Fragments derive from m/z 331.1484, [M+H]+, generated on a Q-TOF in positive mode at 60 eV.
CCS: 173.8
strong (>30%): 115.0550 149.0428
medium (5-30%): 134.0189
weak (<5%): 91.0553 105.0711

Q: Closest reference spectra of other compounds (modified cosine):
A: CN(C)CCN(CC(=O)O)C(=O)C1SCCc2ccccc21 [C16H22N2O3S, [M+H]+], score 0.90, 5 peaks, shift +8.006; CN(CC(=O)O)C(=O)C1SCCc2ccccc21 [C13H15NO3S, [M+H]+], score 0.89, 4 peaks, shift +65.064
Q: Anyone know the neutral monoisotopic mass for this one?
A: 330.1402
Q: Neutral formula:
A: C18H22N2O2S
Q: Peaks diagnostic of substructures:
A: 91.0553 = benzyl/tropylium
Q: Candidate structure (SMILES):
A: N#CCCN(C(=O)C1SCCc2ccccc21)C1CCOCC1
